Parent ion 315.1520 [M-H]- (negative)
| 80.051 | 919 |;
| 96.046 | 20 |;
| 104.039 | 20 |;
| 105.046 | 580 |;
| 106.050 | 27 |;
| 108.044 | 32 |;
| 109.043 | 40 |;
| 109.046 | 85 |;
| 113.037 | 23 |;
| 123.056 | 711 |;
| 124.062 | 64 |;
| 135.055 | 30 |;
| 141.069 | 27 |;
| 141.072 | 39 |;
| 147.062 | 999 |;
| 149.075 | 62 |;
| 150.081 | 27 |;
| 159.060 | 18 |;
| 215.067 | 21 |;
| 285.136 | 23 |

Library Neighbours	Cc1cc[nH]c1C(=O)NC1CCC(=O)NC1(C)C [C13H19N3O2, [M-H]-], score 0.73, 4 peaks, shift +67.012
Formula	C18H21FN2O2
Precursor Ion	C18H20FN2O2-
Fragments	147.062 C10H8F-, 123.056 C6H7N2O-, 109.046 C7H6F-, 105.046 C6H5N2-, 80.051 C5H6N-
Smiles	Cc1cc[nH]c1C(=O)N1CCC(CO)(Cc2ccc(F)cc2)C1
Instrument	Bruker timsTOF Pro 2
Collision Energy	60 eV
Ccs	175.9
